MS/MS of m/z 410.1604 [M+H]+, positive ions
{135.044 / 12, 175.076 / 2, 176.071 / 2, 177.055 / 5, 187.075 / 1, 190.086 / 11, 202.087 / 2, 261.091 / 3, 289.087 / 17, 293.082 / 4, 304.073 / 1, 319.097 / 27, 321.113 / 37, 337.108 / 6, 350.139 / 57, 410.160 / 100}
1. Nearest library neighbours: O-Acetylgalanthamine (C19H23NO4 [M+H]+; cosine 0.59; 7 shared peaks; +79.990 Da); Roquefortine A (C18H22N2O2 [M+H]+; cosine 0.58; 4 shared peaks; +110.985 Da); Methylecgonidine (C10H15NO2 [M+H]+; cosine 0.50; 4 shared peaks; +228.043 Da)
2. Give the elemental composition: C23H23NO6
3. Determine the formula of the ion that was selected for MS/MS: C23H24NO6+
4. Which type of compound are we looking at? Benzophenanthridine alkaloids / Hexahydrobenzophenanthridine alkaloids
5. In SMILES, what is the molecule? O1COc2ccc3c(c21)CN(C)C1c2cc4c(cc2CC(OC(C)=O)C31C)OCO4
6. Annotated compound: Acetylcorynoline
7. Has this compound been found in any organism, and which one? Corydalis incisa, Corydalis conspersa, Corydalis taliensis and others
8. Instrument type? Orbitrap ID-X
9. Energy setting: NCE 20%
